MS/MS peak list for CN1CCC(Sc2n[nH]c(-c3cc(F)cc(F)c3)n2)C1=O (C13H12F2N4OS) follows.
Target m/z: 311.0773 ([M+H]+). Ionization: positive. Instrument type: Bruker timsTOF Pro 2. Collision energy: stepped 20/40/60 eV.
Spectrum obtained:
intense, above 30% of base peak: [130.0326 [C5H8NOS+] 182.0530 [C8H6F2N3+] 311.0785 [C13H13F2N4OS+]]
moderate, 5-30%: [98.0604 [C5H8NO+] 99.0678 140.0311]
faint, below 5%: [132.0290 214.0249 [C8H6F2N3S+]]
